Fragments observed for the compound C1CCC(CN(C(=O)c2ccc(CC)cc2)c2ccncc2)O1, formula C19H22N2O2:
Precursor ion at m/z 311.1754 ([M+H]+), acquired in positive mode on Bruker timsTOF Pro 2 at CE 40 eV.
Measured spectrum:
133.0654 100
85.0648 43
105.0703 29
67.0543 16
132.0810 12
79.0544 10
103.0547 9
77.0386 5
161.1074 4
CCS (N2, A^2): 179.4
